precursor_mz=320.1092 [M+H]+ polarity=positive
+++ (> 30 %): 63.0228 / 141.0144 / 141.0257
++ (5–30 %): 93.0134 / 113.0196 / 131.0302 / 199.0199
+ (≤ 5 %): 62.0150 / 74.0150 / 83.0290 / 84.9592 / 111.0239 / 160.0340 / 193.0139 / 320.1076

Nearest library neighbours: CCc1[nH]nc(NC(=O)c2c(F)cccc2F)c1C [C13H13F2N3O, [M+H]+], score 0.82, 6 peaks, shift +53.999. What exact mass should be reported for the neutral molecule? 319.1020. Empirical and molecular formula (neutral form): C17H15F2NO3. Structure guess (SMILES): CCc1ccc(NC(=O)COC(=O)c2c(F)cccc2F)cc1. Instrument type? Orbitrap ID-X, MSn scans merged into one pseudo-MS2. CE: merged NCE 15/20/40/60.
